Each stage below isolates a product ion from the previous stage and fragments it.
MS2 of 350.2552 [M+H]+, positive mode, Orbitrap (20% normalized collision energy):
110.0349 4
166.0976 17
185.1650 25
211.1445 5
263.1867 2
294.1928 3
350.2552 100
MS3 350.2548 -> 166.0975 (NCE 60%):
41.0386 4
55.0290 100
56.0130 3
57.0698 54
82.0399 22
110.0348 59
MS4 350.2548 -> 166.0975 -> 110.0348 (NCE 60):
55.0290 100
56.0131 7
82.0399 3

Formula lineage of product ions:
C18H32N5O2+ -(C10H20N2O)-> C8H12N3O+ -(C4H8)-> C4H4N3O+
{"formula": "C18H31N5O2", "smiles": "CC(C)(C)n1cc(NC(=O)N2CCCC(CN3CCOCC3)C2)cn1"}
